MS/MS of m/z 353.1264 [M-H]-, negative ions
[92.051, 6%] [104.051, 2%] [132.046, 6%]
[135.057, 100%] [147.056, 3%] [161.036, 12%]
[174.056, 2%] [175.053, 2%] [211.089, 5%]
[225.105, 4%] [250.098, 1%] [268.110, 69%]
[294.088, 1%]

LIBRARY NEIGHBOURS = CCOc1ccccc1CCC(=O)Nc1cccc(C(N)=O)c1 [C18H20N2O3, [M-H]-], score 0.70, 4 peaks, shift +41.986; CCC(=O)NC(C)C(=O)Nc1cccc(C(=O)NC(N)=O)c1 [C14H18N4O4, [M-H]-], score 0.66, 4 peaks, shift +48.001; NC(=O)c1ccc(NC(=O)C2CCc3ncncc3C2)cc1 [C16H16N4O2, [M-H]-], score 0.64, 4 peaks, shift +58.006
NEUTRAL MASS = 354.1328
FORMULA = C18H18N4O4
FRAGMENTS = 268.110 C15H14N3O2-, 225.105 C14H13N2O-, 161.036 C8H5N2O2-, 147.056 C8H7N2O-, 135.057 C7H7N2O-, 132.046 C8H6NO-, 92.051 C6H6N-
GROUPS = amide; imide; urea; benzene ring
NAME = N-{3-[(carbamoylamino)carbonyl]phenyl}-2-(N-phenylacetamido)acetamide
SMILES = CC(=O)N(CC(=O)Nc1cccc(C(=O)NC(N)=O)c1)c1ccccc1
INSTRUMENT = Bruker timsTOF Pro 2
COLLISION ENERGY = 40 eV
CCS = 189.8
